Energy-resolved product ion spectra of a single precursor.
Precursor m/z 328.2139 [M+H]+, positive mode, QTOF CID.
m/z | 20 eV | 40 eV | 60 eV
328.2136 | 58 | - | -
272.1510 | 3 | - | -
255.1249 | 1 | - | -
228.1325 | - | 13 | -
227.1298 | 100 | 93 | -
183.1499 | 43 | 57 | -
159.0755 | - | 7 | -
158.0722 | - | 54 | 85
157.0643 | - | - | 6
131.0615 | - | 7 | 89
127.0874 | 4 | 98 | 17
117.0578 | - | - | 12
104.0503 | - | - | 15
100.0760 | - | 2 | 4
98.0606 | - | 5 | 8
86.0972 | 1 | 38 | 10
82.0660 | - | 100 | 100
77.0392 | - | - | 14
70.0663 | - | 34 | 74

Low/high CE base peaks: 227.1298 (C13H15N4+) / 82.0660 (C5H8N+).
formula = C18H25N5O
smiles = CC(C)(C)NC(=O)C1CCCN1Cc1ncnn1-c1ccccc1
